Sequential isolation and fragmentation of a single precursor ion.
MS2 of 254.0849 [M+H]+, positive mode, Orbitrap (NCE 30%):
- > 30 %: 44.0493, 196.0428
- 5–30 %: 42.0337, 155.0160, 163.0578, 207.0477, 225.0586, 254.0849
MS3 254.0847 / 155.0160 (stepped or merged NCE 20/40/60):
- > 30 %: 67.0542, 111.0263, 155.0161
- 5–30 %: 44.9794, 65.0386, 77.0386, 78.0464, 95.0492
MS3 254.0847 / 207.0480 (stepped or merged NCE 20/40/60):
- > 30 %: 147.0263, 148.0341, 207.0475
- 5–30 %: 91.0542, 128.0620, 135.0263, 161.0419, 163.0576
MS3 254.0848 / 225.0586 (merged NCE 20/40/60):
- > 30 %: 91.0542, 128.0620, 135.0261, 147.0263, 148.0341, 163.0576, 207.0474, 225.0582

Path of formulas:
C12H16NO3S+, minus C5H9NO gives C7H7O2S+
C12H16NO3S+, minus CH5NO gives C11H11O2S+
C12H16NO3S+, minus CH3N gives C11H13O3S+
Q: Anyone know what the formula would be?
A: C12H15NO3S
Q: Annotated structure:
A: O=C(O)c1cc2c(s1)CCOC21CCNCC1
